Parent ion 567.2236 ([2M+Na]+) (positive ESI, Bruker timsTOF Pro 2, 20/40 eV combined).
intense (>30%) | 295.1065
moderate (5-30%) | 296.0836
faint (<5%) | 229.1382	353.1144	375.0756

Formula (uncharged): C15H16N2O3. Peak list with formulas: 295.1065 C15H16N2NaO3+. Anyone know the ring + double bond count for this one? 9.
